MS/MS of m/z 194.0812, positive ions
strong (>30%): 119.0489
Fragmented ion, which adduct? [M+H]+. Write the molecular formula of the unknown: C10H11NO3. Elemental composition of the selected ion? C10H12NO3+. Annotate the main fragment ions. 119.0489 C8H7O+. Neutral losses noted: C2H5NO2 (glycine) to 119.0489. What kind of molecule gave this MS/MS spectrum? Carboxylic acids and derivatives. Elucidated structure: C(=O)(O)CNC(=O)c1ccc(C)cc1. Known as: 4-Methylhippuric acid. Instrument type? Orbitrap ID-X. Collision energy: NCE 20%.
